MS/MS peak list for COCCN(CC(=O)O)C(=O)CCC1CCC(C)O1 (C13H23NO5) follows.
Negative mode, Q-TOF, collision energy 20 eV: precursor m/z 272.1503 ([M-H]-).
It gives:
[132.067/100 272.151/29 228.161/17 139.077/14 130.087/8 196.134/3]
